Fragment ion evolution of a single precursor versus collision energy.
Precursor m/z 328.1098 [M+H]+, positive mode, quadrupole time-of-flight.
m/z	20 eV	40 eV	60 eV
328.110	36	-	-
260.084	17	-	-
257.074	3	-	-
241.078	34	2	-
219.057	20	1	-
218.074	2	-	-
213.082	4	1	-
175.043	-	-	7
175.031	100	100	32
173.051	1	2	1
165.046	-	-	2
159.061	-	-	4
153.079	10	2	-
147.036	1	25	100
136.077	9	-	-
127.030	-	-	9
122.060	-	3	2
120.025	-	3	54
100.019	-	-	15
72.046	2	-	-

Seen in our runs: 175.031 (C9H4FN2O+) tops the low-energy scan, 147.036 (C8H4FN2+) tops the high-energy scan.
- Formula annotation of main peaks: 260.084 C13H11FN3O2+; 219.057 C11H8FN2O2+; 175.031 C9H4FN2O+; 147.036 C8H4FN2+; 100.019 C7H2N+
- Molecular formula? C17H14FN3O3
- Proposed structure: O=C(c1cc2nccnc2cc1F)N1CCOC(c2ccco2)C1
